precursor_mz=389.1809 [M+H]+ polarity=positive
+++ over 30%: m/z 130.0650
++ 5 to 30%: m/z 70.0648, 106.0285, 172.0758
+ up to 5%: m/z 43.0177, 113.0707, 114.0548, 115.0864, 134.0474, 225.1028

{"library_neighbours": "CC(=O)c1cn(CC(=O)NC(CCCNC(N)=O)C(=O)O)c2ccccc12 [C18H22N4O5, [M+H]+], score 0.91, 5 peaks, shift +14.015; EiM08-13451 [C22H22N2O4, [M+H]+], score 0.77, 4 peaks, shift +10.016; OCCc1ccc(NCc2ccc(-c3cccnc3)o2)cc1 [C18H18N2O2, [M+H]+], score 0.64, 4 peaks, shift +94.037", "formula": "C19H24N4O5", "precursor_ion": "C19H25N4O5+", "rdbe": "10", "smiles": "CC(=O)c1cn(CCC(=O)NC(CCCNC(N)=O)C(=O)O)c2ccccc12", "instrument": "Orbitrap ID-X", "collision_energy": "NCE 60"}
